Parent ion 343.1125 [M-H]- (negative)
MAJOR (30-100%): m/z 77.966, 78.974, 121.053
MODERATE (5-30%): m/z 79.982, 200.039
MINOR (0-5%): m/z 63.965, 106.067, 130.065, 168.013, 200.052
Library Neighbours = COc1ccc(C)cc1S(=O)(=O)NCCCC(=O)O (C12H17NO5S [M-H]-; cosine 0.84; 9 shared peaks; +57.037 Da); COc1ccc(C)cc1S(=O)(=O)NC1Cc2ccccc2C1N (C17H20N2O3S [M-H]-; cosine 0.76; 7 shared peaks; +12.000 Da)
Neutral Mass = 344.1195
Formula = C18H20N2O3S
Fragments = 200.039 C8H10NO3S-; 168.013 C7H6NO2S-; 79.982 H2NO2S-; 78.974 HNO2S-; 77.966 NO2S-
Rdbe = 10
Smiles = COc1ccc(C)cc1S(=O)(=O)NCCc1c[nH]c2ccccc12
Name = N-[2-(1H-indol-3-yl)ethyl]-2-methoxy-5-methylbenzene-1-sulfonamide
Instrument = Bruker timsTOF Pro 2
Collision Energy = 60 eV
Ccs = 173.9
